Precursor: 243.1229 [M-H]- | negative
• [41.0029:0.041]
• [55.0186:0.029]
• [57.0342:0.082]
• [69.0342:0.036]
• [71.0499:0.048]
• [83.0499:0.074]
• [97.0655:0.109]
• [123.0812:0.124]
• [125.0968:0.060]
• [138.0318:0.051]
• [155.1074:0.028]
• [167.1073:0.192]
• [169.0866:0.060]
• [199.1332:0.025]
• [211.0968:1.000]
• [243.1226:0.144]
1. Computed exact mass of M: 244.1311
2. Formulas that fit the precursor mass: C13H21FOS (+1.9 ppm), C12H20O5 (-3.7 ppm), C8H16F4N4 (-3.8 ppm)
3. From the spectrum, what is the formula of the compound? C12H20O5
4. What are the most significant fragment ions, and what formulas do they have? 211.0968 C11H15O4-; 169.0866 C9H13O3-; 167.1073 C10H15O2-; 125.0968 C8H13O-; 123.0812 C8H11O-; 97.0655 C6H9O-; 83.0499 C5H7O-; 57.0342 C3H5O-
5. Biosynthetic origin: Fatty acids; Fatty Acids and Conjugates; Hydroxy fatty acids
6. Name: 8-hydroxy-3-methoxycarbonyl-2-methylidenenonanoic acid
7. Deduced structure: C=C(C(=O)O)C(CCCCC(C)O)C(=O)OC
8. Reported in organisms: Apiospora montagnei
9. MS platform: Orbitrap ID-X
10. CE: merged NCE 20/30/60
